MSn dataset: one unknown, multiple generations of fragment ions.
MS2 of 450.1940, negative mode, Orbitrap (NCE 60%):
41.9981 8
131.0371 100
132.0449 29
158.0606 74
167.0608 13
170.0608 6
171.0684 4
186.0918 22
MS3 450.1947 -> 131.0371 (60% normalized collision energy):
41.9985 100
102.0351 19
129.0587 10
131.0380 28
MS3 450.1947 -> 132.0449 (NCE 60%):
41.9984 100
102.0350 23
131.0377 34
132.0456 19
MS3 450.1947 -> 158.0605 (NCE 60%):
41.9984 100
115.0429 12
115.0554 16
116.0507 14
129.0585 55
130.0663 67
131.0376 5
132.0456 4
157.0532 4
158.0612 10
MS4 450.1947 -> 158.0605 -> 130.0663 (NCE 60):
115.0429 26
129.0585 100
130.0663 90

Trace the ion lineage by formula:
C27H24N5O2- -(C19H18N4O)-> C8H6NO-
C27H24N5O2- -(C17H16N4O)-> C10H8NO- -(CO)-> C9H8N-
1. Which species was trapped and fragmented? [M-H]-
2. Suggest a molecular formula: C27H25N5O2
3. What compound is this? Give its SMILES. Cc1nn(-c2ccccc2)c2nc(C(=O)N3CCC(C4C(=O)Nc5ccccc54)CC3)ccc12
